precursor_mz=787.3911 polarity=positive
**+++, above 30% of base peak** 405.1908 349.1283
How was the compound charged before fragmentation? [2M+Na]+
Mass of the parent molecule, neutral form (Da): 382.2005
Candidate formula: C21H26N4O3
Rings/DBs: 11
Structure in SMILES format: O=C1OCCN1c1cccc2c1CCN(C(=O)c1cnn(C(C)(C)C)c1C)C2
Instrument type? Bruker timsTOF Pro 2
CE: 60 eV
CCS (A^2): 274.0
